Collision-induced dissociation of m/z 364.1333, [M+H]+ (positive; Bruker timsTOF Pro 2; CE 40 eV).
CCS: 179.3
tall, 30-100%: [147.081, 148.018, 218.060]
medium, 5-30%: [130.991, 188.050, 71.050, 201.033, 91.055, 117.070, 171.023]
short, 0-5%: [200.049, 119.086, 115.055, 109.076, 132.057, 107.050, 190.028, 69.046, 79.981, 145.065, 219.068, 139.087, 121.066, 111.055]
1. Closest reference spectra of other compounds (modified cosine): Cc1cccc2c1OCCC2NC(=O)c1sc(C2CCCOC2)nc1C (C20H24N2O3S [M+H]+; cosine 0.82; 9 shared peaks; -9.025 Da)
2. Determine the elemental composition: C17H21N3O4S
3. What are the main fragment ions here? 147.081 C10H11O+, 130.991 C3H3N2O2S+, 71.050 C4H7O+
4. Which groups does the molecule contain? methoxy; sulfonamide; benzene ring; pyrazole
5. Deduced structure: COc1cccc2c1CCC2NS(=O)(=O)c1cnn(C2CCOC2)c1
